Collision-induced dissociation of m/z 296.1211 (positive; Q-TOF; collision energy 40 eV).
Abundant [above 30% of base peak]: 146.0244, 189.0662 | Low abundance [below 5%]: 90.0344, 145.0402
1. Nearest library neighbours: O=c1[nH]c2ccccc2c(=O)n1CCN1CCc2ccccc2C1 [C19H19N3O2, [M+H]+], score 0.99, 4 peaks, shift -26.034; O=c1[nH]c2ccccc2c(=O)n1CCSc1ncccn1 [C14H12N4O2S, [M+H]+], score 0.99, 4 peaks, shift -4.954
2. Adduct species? [M+H]+
3. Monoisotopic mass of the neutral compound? 295.1132
4. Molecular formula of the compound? C14H15F2N3O2
5. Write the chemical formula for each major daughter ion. 189.0662 C10H9N2O2+
6. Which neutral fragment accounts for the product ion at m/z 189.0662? C4H7F2N
7. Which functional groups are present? alcohol, benzene ring, pyrimidine
8. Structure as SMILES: O=c1c2ccccc2nc(NC2CC(F)(F)C2)n1CCO
9. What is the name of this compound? 2-[(3,3-difluorocyclobutyl)amino]-3-(2-hydroxyethyl)-3,4-dihydroquinazolin-4-one
